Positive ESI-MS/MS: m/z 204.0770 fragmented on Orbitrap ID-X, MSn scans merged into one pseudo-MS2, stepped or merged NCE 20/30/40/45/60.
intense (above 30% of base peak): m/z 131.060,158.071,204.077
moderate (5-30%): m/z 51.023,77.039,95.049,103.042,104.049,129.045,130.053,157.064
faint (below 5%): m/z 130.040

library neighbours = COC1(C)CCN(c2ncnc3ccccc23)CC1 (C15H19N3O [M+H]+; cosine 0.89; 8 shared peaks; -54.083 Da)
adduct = [M+H]+
neutral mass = 203.0695
formula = C10H9N3O2
fragments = 158.071 C9H8N3+, 157.064 C9H7N3+, 131.060 C8H7N2+, 130.053 C8H6N2+, 129.045 C8H5N2+, 77.039 C6H5+
smiles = O=C(O)CNc1ncnc2ccccc12
